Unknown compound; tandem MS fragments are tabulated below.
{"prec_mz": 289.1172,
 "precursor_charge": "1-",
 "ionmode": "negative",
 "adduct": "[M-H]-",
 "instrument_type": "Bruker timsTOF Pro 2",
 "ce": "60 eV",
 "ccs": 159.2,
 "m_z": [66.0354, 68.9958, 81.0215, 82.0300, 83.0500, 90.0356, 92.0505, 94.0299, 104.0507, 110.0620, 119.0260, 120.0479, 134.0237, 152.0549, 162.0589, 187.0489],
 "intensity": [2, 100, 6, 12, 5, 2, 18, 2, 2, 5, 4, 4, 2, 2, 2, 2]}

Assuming [M-H]-, subtracting the adduct gives 289.1172 + 1.0073 = 290.1245 Da for the neutral.
The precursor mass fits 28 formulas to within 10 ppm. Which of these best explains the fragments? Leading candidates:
C13H17F3N2O2 +0.9 ppm, 100%
C6H17F3N8S -1.5 ppm, 82%
C6H14F4N8O +6.2 ppm, 77%
Formula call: C13H17F3N2O2 | +0.9 ppm | RDBE 5
Top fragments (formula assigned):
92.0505 C6H6N-, loss of C7H10F3NO2
82.0300 C4H4NO-, loss of C9H12F3NO
81.0215 C4H3NO-, loss of C9H13F3NO
68.9958 CF3-, loss of C12H16N2O2
Q: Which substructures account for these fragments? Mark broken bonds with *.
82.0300 *c1noc(C)c1*
81.0215 *c1noc(C)c1*
68.9958 *C(F)(F)F
Hence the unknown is CCc1noc(C)c1C(=O)NC(C)(C1CC1)C(F)(F)F, corresponding to C13H17F3N2O2.
